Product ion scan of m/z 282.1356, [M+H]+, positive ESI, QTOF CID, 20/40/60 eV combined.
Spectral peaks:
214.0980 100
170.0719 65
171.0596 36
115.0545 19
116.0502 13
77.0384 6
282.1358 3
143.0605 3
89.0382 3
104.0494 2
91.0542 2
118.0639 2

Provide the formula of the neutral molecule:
C15H15N5O
Resolved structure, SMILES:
O=C(NCCn1ccnc1)c1cc(-c2ccccc2)[nH]n1
